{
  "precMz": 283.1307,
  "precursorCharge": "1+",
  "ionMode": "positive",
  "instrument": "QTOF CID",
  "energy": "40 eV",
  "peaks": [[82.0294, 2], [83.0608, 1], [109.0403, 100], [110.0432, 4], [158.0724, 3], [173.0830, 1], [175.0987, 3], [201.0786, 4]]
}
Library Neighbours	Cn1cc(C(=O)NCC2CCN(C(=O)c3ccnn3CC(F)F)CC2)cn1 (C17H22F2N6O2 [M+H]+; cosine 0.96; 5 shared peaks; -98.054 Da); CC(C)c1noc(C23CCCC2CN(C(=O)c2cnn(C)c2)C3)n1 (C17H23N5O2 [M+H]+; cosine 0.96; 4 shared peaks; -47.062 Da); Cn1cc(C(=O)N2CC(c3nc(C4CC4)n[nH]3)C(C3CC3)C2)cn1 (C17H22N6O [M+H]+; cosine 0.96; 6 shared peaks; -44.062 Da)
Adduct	[M+H]+
Formula	C14H14N6O
Name	1-methyl-N-[3-(5-methyl-1H-1,2,4-triazol-3-yl)phenyl]-1H-pyrazole-4-carboxamide
Smiles	Cc1nc(-c2cccc(NC(=O)c3cnn(C)c3)c2)n[nH]1
